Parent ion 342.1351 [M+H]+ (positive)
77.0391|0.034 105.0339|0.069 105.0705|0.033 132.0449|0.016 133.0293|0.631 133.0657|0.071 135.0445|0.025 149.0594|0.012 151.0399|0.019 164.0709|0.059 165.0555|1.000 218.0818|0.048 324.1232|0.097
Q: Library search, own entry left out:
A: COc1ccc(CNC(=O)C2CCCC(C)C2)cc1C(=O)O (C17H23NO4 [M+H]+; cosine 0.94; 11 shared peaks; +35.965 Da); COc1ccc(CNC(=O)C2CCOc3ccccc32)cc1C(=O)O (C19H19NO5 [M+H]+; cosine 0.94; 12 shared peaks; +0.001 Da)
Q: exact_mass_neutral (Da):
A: 341.1263
Q: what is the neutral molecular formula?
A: C19H19NO5
Q: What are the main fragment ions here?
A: 324.1232 C19H18NO4+, 165.0555 C9H9O3+, 133.0657 C9H9O+, 133.0293 C8H5O2+, 105.0339 C7H5O+
Q: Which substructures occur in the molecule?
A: carboxylic acid; amide; methoxy; benzene ring
Q: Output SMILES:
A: COc1ccc(CNC(=O)C2COc3ccccc3C2)cc1C(=O)O
Q: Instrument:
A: Bruker timsTOF Pro 2
Q: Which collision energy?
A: 40 eV
Q: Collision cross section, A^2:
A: 179.5
